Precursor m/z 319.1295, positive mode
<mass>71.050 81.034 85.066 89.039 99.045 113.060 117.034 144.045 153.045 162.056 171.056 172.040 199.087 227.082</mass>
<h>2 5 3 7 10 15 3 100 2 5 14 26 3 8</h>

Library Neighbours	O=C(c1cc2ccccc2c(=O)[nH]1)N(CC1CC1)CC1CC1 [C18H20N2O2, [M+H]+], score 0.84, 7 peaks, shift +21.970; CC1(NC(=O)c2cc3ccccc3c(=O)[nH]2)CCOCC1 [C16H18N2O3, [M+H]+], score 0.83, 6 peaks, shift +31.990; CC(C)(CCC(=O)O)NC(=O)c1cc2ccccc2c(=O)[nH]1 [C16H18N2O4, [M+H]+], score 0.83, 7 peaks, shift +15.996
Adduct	[M+H]+
Candidate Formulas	C16H18N2O5 (+2.0 ppm), C19H17F3O (-2.9 ppm), C11H19ClF4N4 (-3.8 ppm), C9H21ClF2N6S (+5.4 ppm); 56 CHNOPSFCl formulas within 10 ppm
Formula	C16H18N2O5
Fragments	172.040 C10H6NO2+, 171.056 C10H7N2O+, 144.045 C9H6NO+, 113.060 C6H9O2+, 99.045 C5H7O2+
Smiles	COCC(C)(CC(=O)O)NC(=O)c1cc2ccccc2c(=O)[nH]1
Instrument	Bruker timsTOF Pro 2
Collision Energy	40 eV
